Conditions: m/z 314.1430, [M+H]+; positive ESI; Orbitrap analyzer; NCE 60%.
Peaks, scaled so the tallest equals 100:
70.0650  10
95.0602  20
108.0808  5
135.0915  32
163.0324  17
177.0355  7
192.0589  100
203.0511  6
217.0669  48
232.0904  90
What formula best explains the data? C16H19N5S
Substructures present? aniline nitrogen, thiophene, pyrazole, pyrimidine
Elucidated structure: CCc1cc2c(N3CC(Cn4cc(C)cn4)C3)ncnc2s1
